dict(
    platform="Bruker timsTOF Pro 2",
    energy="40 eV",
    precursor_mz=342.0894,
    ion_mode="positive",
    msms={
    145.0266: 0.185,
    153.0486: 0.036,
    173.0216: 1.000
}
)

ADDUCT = [M+H]+
CANDIDATE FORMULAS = C14H19ClF3NOS (-2.0 ppm), C16H17ClFNO4 (-2.6 ppm), C15H14F3N3OS (+3.4 ppm), C11H13FN7O3P (+5.8 ppm); 92 CHNOPSFCl formulas within 10 ppm
FORMULA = C15H14F3N3OS
PRECURSOR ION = C15H15F3N3OS+
FRAGMENTS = 173.0216 C8H4F3O+, 153.0486 C7H9N2S+, 145.0266 C7H4F3+
SMILES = O=C(c1ccccc1C(F)(F)F)N1CCN(c2nccs2)CC1
NAME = 1-(1,3-thiazol-2-yl)-4-[2-(trifluoromethyl)benzoyl]piperazine
